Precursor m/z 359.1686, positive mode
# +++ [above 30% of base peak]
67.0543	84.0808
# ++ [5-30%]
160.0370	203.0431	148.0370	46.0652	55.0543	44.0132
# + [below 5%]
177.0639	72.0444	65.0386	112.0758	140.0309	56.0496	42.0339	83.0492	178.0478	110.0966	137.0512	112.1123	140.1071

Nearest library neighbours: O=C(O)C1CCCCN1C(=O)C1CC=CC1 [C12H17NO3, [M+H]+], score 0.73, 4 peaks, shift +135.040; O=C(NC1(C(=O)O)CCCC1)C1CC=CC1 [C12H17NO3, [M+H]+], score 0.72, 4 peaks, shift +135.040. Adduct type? [M+H]+. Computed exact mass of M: 358.1617. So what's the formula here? C16H21F3N4O2. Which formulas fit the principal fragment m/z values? 203.0431 C8H6F3N2O+, 160.0370 C7H5F3N+, 148.0370 C6H5F3N+, 84.0808 C5H10N+, 67.0543 C5H7+, 55.0543 C4H7+, 46.0652 C2H8N+, 44.0132 CH2NO+. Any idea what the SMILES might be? CCNC(=O)C1(CNC(=O)NCc2cnccc2C(F)(F)F)CCC1. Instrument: Orbitrap ID-X. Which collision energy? 60% (normalized).
